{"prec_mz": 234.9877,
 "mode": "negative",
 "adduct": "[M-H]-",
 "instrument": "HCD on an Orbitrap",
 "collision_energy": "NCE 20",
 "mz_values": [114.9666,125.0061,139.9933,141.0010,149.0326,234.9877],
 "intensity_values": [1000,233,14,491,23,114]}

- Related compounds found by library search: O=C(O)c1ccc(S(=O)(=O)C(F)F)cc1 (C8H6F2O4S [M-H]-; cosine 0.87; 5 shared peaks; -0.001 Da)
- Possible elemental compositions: C6H8F4OS2 (-1.2 ppm), C8H6F2O4S (-2.2 ppm), C10H4O7 (-3.1 ppm); 12 CHNOPSFCl formulas within 5 ppm
- Based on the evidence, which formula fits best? C8H6F2O4S
- Can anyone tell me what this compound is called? 3-difluoromethanesulfonylbenzoic acid
- Elucidated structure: c1cc(C(=O)O)cc(S(=O)(=O)C(F)F)c1
